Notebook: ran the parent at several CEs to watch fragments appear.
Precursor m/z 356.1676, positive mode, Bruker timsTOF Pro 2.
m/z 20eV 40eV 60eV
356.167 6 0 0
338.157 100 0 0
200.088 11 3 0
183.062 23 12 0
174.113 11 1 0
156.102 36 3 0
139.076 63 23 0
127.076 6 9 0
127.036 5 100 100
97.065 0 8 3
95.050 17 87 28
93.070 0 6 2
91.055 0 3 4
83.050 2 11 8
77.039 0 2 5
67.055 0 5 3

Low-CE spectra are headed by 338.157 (C18H22F2NO3+); high-CE spectra are headed by 127.036 (C7H5F2+).
Which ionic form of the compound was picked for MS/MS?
[M+H]+
Annotated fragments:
338.157 C18H22F2NO3+; 200.088 C10H12F2NO+; 183.062 C10H9F2O+; 174.113 C8H16NO3+; 156.102 C8H14NO2+; 139.076 C8H11O2+; 127.036 C7H5F2+; 95.050 C6H7O+
Molecular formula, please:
C18H23F2NO4
Can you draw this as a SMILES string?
O=C(CCCc1c(F)cccc1F)NCC(C(=O)O)C1CCOCC1
Any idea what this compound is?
3-[4-(2,6-difluorophenyl)butanamido]-2-(oxan-4-yl)propanoic acid
